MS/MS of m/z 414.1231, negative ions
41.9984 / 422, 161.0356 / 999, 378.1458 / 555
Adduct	[M+Cl]-
Neutral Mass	379.1532
Candidate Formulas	C21H21N3O4 (+1.3 ppm), C11H28ClFN5O4P (-3.8 ppm), C19H26FN3S2 (-4.0 ppm); 45 CHNOPSFCl formulas within 5 ppm
Formula	C21H21N3O4
Groups	amide; methoxy; benzene ring; pyrimidine
Smiles	COc1cccc(C2(NC(=O)CCn3c(=O)[nH]c(=O)c4ccccc43)CC2)c1
Instrument	Orbitrap ID-X, MSn scans merged into one pseudo-MS2
Collision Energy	NCE 15/20/40/60 merged
